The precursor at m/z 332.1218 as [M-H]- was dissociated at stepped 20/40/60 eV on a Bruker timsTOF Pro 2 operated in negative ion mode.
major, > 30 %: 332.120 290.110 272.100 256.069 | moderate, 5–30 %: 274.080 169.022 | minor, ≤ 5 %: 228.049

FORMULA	C17H17F2N3O2
PRECURSOR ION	C17H16F2N3O2-
FRAGMENTS	290.110 C15H14F2N3O-; 274.080 C14H10F2N3O-; 272.100 C15H12F2N3-; 256.069 C14H8F2N3-; 169.022 C7H3F2N2O-
GROUPS	amide; aniline nitrogen; benzene ring; aryl fluoride
SMILES	CC(=O)Nc1cc(F)c(F)cc1NC(=O)c1cccc(N(C)C)c1
